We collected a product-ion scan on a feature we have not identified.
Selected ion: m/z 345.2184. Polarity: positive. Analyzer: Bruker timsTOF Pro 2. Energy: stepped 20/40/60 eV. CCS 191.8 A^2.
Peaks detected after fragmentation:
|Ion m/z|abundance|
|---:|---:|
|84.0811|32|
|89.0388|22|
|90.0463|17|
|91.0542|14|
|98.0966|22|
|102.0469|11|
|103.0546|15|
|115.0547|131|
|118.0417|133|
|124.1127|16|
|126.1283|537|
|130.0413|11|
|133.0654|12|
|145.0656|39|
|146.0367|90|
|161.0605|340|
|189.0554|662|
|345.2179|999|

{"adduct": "[M+H]+", "formula": "C20H28N2O3", "smiles": "CCCN1CCC(N(C)C(=O)C2=Cc3cccc(OC)c3OC2)CC1"}
